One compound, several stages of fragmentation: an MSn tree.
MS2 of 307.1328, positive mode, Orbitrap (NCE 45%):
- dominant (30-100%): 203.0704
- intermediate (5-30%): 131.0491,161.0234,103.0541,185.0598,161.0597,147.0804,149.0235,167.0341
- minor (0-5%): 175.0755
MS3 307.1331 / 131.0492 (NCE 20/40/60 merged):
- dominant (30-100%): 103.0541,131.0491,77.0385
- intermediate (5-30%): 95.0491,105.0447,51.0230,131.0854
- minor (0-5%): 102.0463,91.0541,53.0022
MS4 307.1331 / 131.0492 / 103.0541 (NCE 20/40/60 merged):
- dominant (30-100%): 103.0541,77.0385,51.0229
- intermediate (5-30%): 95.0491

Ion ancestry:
C20H19O3+, minus C11H12O2 gives C9H7O+, minus CO gives C8H7+
adduct	[M+H]+
formula	C20H18O3
class	Phenylpropanoids and polyketides > Linear 1,3-diarylpropanoids > Chalcones and dihydrochalcones
np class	Shikimates and Phenylpropanoids; Flavonoids
name	lonchocarpin
smiles	c1cc(C(=O)C=Cc2ccccc2)c(O)c2c1OC(C)(C)C=C2
